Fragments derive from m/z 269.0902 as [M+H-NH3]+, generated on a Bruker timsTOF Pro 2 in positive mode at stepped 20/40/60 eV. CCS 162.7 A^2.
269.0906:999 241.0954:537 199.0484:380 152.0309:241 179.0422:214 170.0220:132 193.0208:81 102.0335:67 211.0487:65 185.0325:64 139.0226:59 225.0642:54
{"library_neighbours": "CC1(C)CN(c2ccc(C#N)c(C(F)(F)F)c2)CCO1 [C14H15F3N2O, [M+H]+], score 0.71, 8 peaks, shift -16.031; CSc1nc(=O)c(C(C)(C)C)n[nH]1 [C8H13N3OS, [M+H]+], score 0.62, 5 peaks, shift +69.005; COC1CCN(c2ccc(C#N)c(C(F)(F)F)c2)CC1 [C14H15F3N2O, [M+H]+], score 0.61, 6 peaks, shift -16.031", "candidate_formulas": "C10H15F4N3O2 (-2.0 ppm), C13H14F3N3O (+2.0 ppm), C11H19F3NO2P (-3.8 ppm), C8H17F2N5O2S (+8.3 ppm); 30 CHNOPSFCl formulas within 10 ppm", "formula": "C13H14F3N3O", "neutral_losses": "CO (carbon monoxide) to 241.0954", "smiles": "CC(C)(CNc1ccc(C#N)c(C(F)(F)F)c1)C(N)=O"}
